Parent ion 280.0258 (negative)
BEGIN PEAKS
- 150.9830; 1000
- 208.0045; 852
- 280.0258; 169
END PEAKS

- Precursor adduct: [M-H]-
- Possible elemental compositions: C10H10F3NO3S (-1.0 ppm), C7H9ClFN5O4 (+1.3 ppm), C5H11ClF3N5OS (+2.1 ppm); 19 CHNOPSFCl formulas within 5 ppm
- Suggest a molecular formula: C10H10F3NO3S
- If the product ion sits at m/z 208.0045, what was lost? C3H4O2
- Translate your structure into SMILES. N(C)(CCC(=O)O)C(=O)c1ccsc1C(F)(F)F
- MS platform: Orbitrap ID-X
- Collision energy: NCE 20
